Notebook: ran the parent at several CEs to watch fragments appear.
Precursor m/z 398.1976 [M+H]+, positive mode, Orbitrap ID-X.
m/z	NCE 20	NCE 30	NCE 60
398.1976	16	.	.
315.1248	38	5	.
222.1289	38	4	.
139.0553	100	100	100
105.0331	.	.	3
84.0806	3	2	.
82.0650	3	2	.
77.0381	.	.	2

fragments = 222.1289 C13H17FNO+, 139.0553 C8H8FO+
formula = C21H24FN5O2
smiles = COc1ccc(CN2CCC(Oc3ncc(-c4cnn(C)c4)cn3)CC2)cc1F
